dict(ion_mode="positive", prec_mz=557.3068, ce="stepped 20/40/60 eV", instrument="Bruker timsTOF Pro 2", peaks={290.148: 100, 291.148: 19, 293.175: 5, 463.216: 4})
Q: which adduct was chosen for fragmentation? [2M+Na]+
What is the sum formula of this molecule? C13H21N3O3
